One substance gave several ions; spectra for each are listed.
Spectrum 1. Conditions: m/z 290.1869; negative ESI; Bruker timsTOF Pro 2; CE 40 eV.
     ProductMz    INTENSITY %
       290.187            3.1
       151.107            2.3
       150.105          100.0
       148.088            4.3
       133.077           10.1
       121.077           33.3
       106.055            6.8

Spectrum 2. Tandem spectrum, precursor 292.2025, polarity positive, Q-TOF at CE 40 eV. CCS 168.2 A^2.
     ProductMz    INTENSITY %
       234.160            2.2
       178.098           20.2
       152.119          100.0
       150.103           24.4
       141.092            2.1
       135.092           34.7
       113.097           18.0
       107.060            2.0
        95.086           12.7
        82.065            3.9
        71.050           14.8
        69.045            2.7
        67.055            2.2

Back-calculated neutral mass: 291.1942 from 290.1869 as [M-H]-, 291.1952 from 292.2025 as [M+H]+.
formula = C16H25N3O2
fragments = from the [M+H]+ precursor, 178.098 C9H12N3O+; 152.119 C8H14N3+; 150.103 C8H12N3+; 135.092 C8H11N2+; 113.097 C7H13O+
smiles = CCC1OCCCC1C(=O)N1CCC(c2ncc[nH]2)CC1
